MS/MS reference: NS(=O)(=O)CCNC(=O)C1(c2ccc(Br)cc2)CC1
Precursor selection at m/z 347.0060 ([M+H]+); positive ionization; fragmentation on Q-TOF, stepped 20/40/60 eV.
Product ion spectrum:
strong (over 30%): 116.0626
medium (5 to 30%): 115.0549; 194.9815; 222.9753; 329.9801
weak (up to 5%): 347.0094
